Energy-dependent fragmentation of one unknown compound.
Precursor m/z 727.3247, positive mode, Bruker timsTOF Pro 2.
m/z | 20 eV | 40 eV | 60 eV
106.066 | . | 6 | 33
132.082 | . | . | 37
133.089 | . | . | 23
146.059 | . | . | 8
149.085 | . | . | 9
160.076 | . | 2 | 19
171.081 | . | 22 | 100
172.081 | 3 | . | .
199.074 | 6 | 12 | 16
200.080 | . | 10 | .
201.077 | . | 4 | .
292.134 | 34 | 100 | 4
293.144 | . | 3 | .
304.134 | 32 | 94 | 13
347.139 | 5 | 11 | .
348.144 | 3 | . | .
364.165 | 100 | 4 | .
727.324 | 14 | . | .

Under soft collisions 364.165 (C21H22N3O3+) leads; under hard collisions 171.081 (C12H11O+) leads.
1. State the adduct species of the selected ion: [2M+H]+
2. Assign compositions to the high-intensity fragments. 364.165 C21H22N3O3+, 347.139 C21H19N2O3+, 304.134 C20H18NO2+, 292.134 C19H18NO2+, 200.080 C11H10N3O+, 171.081 C12H11O+, 160.076 C10H10NO+, 133.089 C9H11N+
3. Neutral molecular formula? C21H21N3O3
4. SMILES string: CC(Oc1cccc2ccccc12)C(=O)Nc1ccc(CNC(N)=O)cc1
